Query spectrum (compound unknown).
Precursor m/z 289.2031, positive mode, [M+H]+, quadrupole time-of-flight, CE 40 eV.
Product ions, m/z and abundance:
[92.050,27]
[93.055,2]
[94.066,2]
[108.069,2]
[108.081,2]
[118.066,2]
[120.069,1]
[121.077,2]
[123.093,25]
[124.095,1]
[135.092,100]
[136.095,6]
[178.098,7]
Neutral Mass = 288.1950
Precursor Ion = C16H25N4O+
Fragments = 178.098 C9H12N3O+, 135.092 C8H11N2+, 123.093 C7H11N2+, 92.050 C6H6N+
Formula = C16H24N4O
Rdbe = 7
Groups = aniline nitrogen, urea, pyridine
Smiles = CN(C)c1ncccc1CNC(=O)NC1CC2CCC1C2
